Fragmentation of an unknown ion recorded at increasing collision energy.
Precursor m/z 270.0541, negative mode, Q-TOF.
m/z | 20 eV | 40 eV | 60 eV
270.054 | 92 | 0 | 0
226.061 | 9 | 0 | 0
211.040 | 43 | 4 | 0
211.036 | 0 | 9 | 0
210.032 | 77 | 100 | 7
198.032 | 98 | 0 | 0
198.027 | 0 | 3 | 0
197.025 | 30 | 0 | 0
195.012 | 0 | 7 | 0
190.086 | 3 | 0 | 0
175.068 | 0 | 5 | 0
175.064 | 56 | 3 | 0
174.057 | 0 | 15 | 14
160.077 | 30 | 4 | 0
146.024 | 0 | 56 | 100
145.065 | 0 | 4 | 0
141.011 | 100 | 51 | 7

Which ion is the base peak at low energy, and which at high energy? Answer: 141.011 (C7H6ClO-) and 146.024 (C8H4NO2-), respectively.
1. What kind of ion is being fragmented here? [M-H]-
2. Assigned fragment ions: 211.040 C10H10ClNO2-, 210.032 C10H9ClNO2-, 198.032 C9H9ClNO2-, 175.064 C10H9NO2-, 174.057 C10H8NO2-, 160.077 C10H10NO-, 146.024 C8H4NO2-, 141.011 C7H6ClO-
3. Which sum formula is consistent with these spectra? C12H14ClNO4
4. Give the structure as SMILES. C(=O)(c1ccc(Cl)c(OC)c1)N(CC)CC(=O)O
